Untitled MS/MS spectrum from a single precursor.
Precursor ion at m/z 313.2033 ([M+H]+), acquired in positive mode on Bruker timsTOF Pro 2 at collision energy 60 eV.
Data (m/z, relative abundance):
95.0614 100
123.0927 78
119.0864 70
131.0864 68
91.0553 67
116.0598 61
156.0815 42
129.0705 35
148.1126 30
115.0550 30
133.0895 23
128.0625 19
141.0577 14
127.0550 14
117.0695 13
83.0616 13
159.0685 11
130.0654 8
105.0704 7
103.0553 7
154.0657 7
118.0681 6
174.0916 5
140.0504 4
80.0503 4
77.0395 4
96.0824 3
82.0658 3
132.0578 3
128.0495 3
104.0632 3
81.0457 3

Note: [M+H]+ assumed; M = 313.2033 - 1.0073 = 312.1960 Da.
Neutral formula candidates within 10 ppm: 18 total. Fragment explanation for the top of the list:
C15H25FN4O2 -0.4 ppm, 72%
C16H29N2O2P -2.1 ppm, 72%
C18H24N4O +3.2 ppm, 91%
C15H28N4OS -7.6 ppm, 67%
C11H21FN10 +8.2 ppm, 80%
Annotation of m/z 132.0578 as C7H6N3+ requires C18H24N4O; C11H21FN10 cannot supply it.
Scoring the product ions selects C18H24N4O (mass error +3.2 ppm, RDBE 9).
Taking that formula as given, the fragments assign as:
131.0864 C10H11+, loss of C8H14N4O
123.0927 C7H11N2+, loss of C11H14N2O
119.0864 C9H11+, loss of C9H14N4O
95.0614 C5H7N2+, loss of C13H18N2O
91.0553 C7H7+, loss of C11H18N4O; benzyl/tropylium
Structural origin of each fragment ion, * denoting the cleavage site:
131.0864 *CCc1c(C)cccc1C*
123.0927 *C(C)Cc1cc(C)[nH]n1
95.0614 *Cc1cc(C)[nH]n1
91.0553 *c1cccc(C)c1*
Identity: 5-methyl-N-[1-(5-methyl-1H-pyrazol-3-yl)propan-2-yl]-1,2,3,4-tetrahydroisoquinoline-2-carboxamide, C18H24N4O, structure Cc1cc(CC(C)NC(=O)N2CCc3c(C)cccc3C2)n[nH]1.
